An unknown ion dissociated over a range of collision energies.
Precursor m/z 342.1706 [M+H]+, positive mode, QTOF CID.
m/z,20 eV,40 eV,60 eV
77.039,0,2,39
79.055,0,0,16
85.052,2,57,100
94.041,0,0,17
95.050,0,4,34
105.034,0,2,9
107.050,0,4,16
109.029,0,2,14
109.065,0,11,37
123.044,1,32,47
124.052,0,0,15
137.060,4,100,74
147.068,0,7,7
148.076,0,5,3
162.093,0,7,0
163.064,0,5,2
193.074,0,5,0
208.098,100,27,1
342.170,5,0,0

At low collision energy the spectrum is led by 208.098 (C11H14NO3+); at high energy, 85.052 (C4H7NO+) takes over.
- What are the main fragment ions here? 208.098 C11H14NO3+, 137.060 C8H9O2+, 124.052 C7H8O2+, 123.044 C7H7O2+, 109.065 C7H9O+, 109.029 C6H5O2+, 107.050 C7H7O+, 95.050 C6H7O+
- what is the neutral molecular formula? C20H23NO4
- Deduced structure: C(COc1ccc2c(c1)CCC2)NC(=O)COc1ccc(OC)cc1
